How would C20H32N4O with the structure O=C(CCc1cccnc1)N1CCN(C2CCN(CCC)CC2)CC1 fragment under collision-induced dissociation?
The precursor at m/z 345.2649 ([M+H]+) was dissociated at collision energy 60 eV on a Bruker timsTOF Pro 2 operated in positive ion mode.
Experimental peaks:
strong (> 30 %): 84.081 126.128
medium (5–30 %): 72.082 82.067 98.098
weak (≤ 5 %): 86.098 124.111 182.083
